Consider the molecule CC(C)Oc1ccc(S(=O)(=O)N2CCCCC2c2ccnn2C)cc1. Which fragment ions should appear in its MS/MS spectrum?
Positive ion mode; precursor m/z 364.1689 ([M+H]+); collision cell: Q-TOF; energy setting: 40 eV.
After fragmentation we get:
# M/Z RA assignment
83.0617 27 C4H7N2+
93.0344 16 C6H5O+
109.0294 9
121.0407 3
150.1038 15 C8H12N3+
156.9962 100 C6H5O3S+
164.1193 3 C9H14N3+
199.0432 39 C9H11O3S+
282.1168 13 C14H20NO3S+
364.1698 2 C18H26N3O3S+
CCS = 190.2
